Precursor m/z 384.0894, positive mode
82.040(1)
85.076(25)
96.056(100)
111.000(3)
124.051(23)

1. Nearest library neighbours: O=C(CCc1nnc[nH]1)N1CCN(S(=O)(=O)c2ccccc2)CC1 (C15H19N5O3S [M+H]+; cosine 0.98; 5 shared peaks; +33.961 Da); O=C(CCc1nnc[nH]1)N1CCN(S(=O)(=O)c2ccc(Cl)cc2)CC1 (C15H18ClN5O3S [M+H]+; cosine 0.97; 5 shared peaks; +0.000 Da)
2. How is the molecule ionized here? [M+H]+
3. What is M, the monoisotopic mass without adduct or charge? 383.0819
4. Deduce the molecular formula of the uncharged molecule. C15H18ClN5O3S
5. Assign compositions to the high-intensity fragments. 124.051 C5H6N3O+; 96.056 C4H6N3+; 85.076 C4H9N2+
6. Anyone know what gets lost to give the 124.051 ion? C10H13ClN2O2S
7. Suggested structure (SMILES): C(CC(=O)N1CCN(S(=O)(=O)c2ccccc2Cl)CC1)c1nnc[nH]1
8. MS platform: Bruker timsTOF Pro 2
9. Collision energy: 60 eV
10. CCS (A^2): 178.3
